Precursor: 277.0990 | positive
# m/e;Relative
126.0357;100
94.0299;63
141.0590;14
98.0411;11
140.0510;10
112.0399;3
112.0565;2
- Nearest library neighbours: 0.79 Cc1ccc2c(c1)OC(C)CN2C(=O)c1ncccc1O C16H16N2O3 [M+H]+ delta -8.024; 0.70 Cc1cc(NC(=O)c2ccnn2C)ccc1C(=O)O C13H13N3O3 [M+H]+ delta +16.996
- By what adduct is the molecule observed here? [M+H]+
- Identify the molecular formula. C14H13FN2O3
- Give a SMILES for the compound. COc1ccc(N(C)C(=O)c2ncccc2O)cc1F
- MS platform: Bruker timsTOF Pro 2
- Which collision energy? 60 eV
- Collision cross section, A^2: 156.6
